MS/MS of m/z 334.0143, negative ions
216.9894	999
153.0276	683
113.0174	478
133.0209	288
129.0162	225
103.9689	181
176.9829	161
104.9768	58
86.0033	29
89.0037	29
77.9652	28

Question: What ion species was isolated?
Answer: [M-H]-
Question: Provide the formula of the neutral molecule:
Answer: C11H11F2N3O3S2
Question: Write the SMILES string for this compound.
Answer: COC(C)c1nsc(NS(=O)(=O)c2ccc(F)c(F)c2)n1
Question: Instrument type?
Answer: Bruker timsTOF Pro 2
Question: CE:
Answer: 60 eV
Question: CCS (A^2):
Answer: 166.7
